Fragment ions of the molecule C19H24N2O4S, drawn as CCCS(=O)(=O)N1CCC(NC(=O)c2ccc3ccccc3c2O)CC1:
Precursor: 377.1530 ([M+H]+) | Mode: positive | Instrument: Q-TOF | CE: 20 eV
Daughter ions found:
ms2 = [(171.045,47),(190.090,11),(207.117,100),(377.153,6)]
CCS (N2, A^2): 187.1
